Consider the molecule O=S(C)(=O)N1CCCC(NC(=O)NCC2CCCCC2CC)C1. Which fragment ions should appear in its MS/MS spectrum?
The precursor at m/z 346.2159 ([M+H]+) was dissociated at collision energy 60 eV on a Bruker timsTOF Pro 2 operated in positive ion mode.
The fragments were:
LARGE, > 30 %:
84.080
MEDIUM, 5–30 %:
82.065	83.072	108.012	162.059
CCS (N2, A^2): 183.9
